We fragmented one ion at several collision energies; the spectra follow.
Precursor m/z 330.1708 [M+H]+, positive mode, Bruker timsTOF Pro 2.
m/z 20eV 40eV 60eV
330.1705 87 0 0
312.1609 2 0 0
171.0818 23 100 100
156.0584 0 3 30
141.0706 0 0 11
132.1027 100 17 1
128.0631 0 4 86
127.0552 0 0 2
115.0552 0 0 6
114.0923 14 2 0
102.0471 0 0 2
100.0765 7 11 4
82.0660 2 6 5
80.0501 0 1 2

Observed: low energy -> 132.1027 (C6H14NO2+) base peak; high energy -> 171.0818 (C12H11O+) base peak.
Q: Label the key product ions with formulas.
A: 171.0818 C12H11O+, 156.0584 C11H8O+, 141.0706 C11H9+, 132.1027 C6H14NO2+, 128.0631 C10H8+, 114.0923 C6H12NO+, 100.0765 C5H10NO+
Q: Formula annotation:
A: C19H23NO4
Q: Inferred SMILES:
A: N1(C(=O)Cc2cccc3ccc(OC)cc23)CC(OC)CC1CO
